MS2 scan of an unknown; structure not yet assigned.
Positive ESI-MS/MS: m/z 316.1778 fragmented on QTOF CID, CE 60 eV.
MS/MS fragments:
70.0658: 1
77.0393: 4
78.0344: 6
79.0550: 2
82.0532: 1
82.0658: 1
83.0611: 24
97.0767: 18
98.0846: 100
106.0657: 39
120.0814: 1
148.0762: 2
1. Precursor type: [M+H]+
2. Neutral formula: C16H21N5O2
3. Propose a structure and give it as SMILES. CCc1cccnc1C(=O)N1CCN(C)C(c2nc(C)no2)C1
